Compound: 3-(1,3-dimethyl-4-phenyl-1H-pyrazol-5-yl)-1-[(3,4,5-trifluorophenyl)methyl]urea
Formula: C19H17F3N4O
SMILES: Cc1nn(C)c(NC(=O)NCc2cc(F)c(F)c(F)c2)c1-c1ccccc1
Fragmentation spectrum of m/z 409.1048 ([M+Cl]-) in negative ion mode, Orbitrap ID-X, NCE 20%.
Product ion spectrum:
mz_values = [373.128,186.103,186.016,158.021];
intensity_values = [100,99,14,3];
label = ["C19H16F3N4O-","C11H12N3-","","C7H3F3N-"]
